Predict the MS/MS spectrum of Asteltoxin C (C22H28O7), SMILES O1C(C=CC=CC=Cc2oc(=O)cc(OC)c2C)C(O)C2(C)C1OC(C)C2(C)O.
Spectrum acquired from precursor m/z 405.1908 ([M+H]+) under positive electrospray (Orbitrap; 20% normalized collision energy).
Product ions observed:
mass,Relative
405.1917,100
259.0967,77
231.1021,36
277.1078,25
299.1284,23
317.1391,12
139.0390,12
111.0804,8
217.0864,8
327.1593,5
261.1120,5
283.1337,4
215.1073,3
123.0805,3
219.1022,3
203.1071,3
